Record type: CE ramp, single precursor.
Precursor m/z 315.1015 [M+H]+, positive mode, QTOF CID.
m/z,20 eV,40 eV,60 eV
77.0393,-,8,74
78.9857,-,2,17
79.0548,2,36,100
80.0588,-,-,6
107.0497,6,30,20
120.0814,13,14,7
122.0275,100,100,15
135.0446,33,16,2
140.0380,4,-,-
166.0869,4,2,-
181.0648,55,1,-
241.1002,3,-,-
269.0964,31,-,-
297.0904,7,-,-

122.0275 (C3H8NO2S+) rules the low-energy spectrum, and 79.0548 (C6H7+) rules the high-energy one.
1. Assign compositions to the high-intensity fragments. 269.0964 C12H17N2O3S+; 135.0446 C8H7O2+; 122.0275 C3H8NO2S+; 120.0814 C8H10N+; 107.0497 C7H7O+; 79.0548 C6H7+; 78.9857 CH3O2S+; 77.0393 C6H5+
2. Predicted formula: C13H18N2O5S
3. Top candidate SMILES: CN(C(=O)CN(C)S(C)(=O)=O)C(C(=O)O)c1ccccc1
4. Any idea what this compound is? 2-[N-methyl-2-(N-methylmethanesulfonamido)acetamido]-2-phenylacetic acid
